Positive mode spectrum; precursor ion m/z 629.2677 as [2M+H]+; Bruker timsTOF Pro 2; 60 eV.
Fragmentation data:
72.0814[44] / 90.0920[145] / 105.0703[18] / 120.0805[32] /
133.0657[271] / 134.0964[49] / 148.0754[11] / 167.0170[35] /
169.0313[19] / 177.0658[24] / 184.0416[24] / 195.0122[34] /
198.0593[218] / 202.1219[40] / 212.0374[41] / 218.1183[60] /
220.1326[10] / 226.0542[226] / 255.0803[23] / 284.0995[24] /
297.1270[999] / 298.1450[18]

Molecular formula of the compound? C14H22N2O4S
Write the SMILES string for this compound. CNS(=O)(=O)c1ccc(CCC(=O)NCC(C)CO)cc1
